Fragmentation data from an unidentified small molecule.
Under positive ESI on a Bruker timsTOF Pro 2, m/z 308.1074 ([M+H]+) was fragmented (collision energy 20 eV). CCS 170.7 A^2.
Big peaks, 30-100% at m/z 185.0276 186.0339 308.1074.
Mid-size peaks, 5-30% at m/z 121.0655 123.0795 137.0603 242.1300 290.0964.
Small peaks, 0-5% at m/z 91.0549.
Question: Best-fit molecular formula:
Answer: C14H17N3O3S
Question: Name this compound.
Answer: 4-methoxy-2-methyl-N-[(4-methylpyrimidin-2-yl)methyl]benzene-1-sulfonamide
Question: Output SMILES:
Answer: O=S(=O)(NCc1nccc(C)n1)c1ccc(OC)cc1C
